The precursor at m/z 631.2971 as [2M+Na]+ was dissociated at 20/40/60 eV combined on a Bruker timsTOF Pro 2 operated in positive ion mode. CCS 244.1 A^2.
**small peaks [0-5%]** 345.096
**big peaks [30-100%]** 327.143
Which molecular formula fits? C15H20N4O3
Assign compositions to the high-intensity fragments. 327.143 C15H20N4NaO3+
What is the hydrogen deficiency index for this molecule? 8
